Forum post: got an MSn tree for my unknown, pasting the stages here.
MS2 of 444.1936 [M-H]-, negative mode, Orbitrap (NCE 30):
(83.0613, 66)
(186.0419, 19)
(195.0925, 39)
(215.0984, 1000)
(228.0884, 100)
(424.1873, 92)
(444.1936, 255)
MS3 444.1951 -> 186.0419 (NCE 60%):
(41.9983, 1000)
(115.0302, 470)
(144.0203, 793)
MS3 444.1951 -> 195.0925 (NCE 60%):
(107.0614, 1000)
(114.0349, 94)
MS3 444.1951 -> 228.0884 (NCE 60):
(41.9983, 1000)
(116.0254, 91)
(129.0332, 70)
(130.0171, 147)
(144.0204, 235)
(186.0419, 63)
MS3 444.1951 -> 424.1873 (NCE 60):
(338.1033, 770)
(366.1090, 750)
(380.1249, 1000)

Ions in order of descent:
C24H23FN7O- -(C16H19FN2)-> C8H4N5O-
C24H23FN7O- -(C11H12FN5O)-> C13H11N2-
C24H23FN7O- -(C13H13FN2)-> C11H10N5O-
C24H23FN7O- -(FH)-> C24H22N7O-
Identify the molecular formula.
C24H24FN7O
SMILES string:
Cc1cc(F)c(C(=O)Nc2cccc(-c3nncn3C(C)C)n2)cc1-n1cnc(C2CC2)c1
Can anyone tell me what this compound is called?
Selonsertib
